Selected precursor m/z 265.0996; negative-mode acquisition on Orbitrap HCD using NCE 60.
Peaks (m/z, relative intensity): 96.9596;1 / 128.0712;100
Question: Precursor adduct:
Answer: [M-H]-
Question: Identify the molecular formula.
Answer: C13H15FN2O3
Question: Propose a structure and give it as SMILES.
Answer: O=C(O)C1CCCN(C(=O)Nc2ccccc2F)C1
